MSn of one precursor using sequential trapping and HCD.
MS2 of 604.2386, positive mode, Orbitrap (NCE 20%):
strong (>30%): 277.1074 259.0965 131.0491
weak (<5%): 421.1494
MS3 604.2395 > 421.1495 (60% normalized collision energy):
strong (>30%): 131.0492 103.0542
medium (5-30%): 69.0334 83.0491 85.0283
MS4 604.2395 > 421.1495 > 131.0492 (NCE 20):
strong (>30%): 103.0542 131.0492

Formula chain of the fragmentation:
C30H38NO12+ -(C9H13NO3)-> C21H25O9+ -(C12H18O8)-> C9H7O+
1. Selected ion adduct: [M+NH4]+
2. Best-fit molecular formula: C30H34O12
3. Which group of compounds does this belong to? Cinnamic acids and derivatives / Cinnamic acid esters
4. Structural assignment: CC1OC(OCC2OC(OC(=O)C=Cc3ccccc3)C(O)C(O)C2O)C(OC(=O)C=Cc2ccccc2)C(O)C1O
